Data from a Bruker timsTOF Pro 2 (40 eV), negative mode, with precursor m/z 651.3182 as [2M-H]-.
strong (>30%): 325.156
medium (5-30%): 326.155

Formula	C19H22N2O3
